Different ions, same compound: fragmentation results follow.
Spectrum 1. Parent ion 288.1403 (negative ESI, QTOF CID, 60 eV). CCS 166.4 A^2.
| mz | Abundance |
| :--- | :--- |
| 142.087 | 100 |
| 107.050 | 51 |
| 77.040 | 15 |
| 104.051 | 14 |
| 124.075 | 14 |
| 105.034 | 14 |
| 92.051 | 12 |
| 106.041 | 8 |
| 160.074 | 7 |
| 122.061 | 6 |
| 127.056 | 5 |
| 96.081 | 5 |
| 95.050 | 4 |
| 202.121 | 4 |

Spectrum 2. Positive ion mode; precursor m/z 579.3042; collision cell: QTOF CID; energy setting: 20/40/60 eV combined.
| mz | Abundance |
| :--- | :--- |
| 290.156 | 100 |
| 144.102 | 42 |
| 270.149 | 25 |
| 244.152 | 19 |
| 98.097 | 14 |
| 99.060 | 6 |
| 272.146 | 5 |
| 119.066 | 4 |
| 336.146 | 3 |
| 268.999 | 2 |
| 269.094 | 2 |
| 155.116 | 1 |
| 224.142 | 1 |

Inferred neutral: 289.1476 from 288.1403 as [M-H]-, 289.1485 from 579.3042 as [2M+H]+
- What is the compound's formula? C14H21F2NO3
- Main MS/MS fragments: from the [2M+H]+ precursor, 290.156 C14H22F2NO3+, 272.146 C14H20F2NO2+, 144.102 C7H14NO2+, 99.060 C6H8F+, 98.097 C6H12N+
- Give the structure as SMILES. CC1CCCN(C(=O)C2CCC(F)(F)CC2)C1C(=O)O
- What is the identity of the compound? 1-(4,4-difluorocyclohexanecarbonyl)-3-methylpiperidine-2-carboxylic acid
